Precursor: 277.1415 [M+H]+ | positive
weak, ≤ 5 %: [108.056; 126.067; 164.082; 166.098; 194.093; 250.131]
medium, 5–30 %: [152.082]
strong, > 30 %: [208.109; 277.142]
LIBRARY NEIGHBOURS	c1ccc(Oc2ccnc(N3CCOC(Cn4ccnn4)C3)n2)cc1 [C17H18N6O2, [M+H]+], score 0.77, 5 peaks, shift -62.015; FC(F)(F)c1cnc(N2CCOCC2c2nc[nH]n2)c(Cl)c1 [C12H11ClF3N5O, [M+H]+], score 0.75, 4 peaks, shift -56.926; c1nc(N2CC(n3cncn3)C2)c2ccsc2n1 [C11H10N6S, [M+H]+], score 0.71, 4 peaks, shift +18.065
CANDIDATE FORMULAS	C17H21FS (-2.1 ppm), C12H16N6O2 (+2.7 ppm), C17H18F2O (+6.0 ppm), C14H25ClOS (+10.0 ppm); 18 CHNOPSFCl formulas within 10 ppm
FORMULA	C12H16N6O2
PRECURSOR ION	C12H17N6O2+
FRAGMENTS	208.109 C10H14N3O2+; 166.098 C8H12N3O+; 164.082 C8H10N3O+; 152.082 C7H10N3O+
NAME	4-(4-methoxypyrimidin-2-yl)-2-[(1H-1,2,4-triazol-1-yl)methyl]morpholine
SMILES	n1(CC2CN(c3nccc(OC)n3)CCO2)cncn1
INSTRUMENT	Bruker timsTOF Pro 2
COLLISION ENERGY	20 eV
CCS	158.1
